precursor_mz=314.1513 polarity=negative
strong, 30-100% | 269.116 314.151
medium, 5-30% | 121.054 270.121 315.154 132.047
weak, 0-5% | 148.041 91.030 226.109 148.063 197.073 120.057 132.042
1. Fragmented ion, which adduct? [M-H]-
2. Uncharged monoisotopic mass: 315.1583
3. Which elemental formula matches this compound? C17H21N3O3
4. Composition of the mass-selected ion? C17H20N3O3-
5. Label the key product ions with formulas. 148.041 C8H6NO2-, 132.047 C8H6NO-, 121.054 C7H7NO-, 91.030 C5H3N2-
6. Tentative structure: Cc1cc(NC(=O)c2[nH]nc3c2CCCC3)ccc1OCCO
7. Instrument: Bruker timsTOF Pro 2
8. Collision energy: stepped 20/40/60 eV
9. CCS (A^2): 197.7
